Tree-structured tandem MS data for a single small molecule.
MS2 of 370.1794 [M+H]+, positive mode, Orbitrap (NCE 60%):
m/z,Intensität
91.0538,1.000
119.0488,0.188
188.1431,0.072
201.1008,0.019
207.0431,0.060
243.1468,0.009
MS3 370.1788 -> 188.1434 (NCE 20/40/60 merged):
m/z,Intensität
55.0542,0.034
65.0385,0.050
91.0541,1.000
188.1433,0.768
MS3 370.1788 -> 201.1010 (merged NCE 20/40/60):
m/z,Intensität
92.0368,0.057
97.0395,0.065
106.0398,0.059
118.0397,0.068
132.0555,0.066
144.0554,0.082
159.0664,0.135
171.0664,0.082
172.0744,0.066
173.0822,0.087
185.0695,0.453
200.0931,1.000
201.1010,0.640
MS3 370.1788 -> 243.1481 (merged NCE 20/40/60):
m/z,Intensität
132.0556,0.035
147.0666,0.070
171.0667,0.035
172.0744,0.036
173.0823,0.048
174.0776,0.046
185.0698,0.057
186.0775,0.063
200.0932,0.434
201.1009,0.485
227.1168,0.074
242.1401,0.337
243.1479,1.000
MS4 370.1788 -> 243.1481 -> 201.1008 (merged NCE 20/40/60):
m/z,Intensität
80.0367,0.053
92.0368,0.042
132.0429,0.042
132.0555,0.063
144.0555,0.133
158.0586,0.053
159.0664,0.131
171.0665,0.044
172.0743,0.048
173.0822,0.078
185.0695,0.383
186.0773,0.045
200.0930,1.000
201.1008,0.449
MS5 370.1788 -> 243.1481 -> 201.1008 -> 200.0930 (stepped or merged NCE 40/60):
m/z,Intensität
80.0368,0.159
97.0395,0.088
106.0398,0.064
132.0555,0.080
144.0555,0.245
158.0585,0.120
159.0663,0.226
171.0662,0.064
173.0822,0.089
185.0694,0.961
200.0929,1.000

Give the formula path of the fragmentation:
C20H25ClN5+ -(C7H7ClN4)-> C13H18N+
C20H25ClN5+ -(C10H14Cl)-> C10H11N5+
C20H25ClN5+ -(C7H8Cl)-> C13H17N5+ -(C3H6)-> C10H11N5+ -(H)-> C10H10N5+
Provide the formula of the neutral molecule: C20H24ClN5. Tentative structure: CC1CCN(Cc2ccccc2)CC1N(C)c1nc(Cl)nc2[nH]ccc12.
